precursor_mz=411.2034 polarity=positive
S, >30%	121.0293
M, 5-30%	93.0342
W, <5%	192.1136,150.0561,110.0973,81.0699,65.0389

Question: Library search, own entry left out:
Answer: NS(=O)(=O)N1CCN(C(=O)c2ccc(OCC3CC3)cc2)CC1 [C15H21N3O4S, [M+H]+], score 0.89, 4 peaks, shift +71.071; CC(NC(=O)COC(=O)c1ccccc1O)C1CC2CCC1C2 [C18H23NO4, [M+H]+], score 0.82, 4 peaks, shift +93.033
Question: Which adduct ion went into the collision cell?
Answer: [M+H]+
Question: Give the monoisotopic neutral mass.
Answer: 410.1954
Question: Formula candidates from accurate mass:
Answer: C19H35FO4S2 (+0.1 ppm), C22H26N4O4 (+1.8 ppm), C14H31Cl2F3N6 (+5.3 ppm), C21H29F2N2O2P (+6.5 ppm); 104 CHNOPSFCl formulas within 10 ppm
Question: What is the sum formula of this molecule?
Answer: C22H26N4O4
Question: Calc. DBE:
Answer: 12
Question: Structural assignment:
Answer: NC(=O)COc1ccccc1C(=O)N1CC2CCCC2(c2nc(CC3CC3)no2)C1
Question: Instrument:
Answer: Bruker timsTOF Pro 2
Question: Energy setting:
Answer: 60 eV
Question: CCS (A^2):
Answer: 201.5
